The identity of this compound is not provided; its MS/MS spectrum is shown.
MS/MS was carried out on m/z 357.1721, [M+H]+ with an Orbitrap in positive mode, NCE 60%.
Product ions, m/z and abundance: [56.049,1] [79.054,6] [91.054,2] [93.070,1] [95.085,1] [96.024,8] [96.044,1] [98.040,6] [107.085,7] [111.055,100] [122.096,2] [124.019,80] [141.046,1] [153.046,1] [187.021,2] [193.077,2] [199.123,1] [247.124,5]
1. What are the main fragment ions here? 124.019 C6H3FNO+, 111.055 C5H7N2O+, 96.024 C5H3FN+
2. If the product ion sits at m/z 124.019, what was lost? C13H19N3O
3. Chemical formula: C19H21FN4O2
4. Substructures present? amide; pyridine; pyrrolidine; pyrimidine; aryl fluoride
5. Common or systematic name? 2-{[2-(3-fluoropyridine-4-carbonyl)-octahydrocyclopenta[c]pyrrol-3a-yl]methoxy}-5-methylpyrimidine
6. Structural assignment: Cc1cnc(OCC23CCCC2CN(C(=O)c2ccncc2F)C3)nc1
